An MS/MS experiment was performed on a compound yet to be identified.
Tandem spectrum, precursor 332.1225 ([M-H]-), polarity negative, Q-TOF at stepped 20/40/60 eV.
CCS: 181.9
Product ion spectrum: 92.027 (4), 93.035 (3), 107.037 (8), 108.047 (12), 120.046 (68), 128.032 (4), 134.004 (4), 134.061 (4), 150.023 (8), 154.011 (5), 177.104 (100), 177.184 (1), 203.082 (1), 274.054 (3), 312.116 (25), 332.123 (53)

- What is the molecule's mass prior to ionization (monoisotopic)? 333.1289
- Which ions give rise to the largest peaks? 312.116 C17H15FN3O2-; 177.104 C10H13N2O-; 154.011 C7H2F2NO-; 120.046 C7H6NO-; 107.037 C6H5NO-
- Fragment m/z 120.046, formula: C7H6NO-
- Neutral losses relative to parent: FH (hydrogen fluoride) to 312.116
- Assigned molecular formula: C17H17F2N3O2
- Substructures: phenol; aniline nitrogen; urea; benzene ring; piperazine; aryl fluoride
- Give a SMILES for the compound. O=C(Nc1ccc(F)cc1F)N1CCN(c2cccc(O)c2)CC1
